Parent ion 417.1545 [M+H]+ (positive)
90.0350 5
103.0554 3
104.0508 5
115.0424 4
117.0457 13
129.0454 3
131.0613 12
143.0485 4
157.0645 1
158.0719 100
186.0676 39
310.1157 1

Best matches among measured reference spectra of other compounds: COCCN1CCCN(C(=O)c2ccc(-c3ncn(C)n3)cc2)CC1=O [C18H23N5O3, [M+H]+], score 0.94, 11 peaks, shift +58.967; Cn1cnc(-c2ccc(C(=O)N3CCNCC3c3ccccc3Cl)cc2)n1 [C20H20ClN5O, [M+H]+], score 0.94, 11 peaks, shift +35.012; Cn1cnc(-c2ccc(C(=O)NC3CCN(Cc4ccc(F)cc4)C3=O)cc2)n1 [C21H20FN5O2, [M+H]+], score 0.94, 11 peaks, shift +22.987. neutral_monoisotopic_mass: 416.1460. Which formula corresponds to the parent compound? C21H19F3N4O2. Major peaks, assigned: 143.0485 C10H7O+. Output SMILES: Cn1cnc(-c2ccc(C(=O)N3CCOC(c4ccc(C(F)(F)F)cc4)C3)cc2)n1. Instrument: Bruker timsTOF Pro 2. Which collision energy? 60 eV. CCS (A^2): 203.8.
